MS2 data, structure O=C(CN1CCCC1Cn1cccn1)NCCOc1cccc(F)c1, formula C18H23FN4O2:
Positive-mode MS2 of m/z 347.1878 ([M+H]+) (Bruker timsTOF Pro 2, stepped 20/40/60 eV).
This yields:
**dominant (> 30 %)** 96.0818, 279.1511, 347.1883
**intermediate (5–30 %)** 164.1190, 168.0825
**minor (≤ 5 %)** 84.0818, 112.0768, 113.0724, 124.0763, 137.1079
CCS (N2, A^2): 180.3
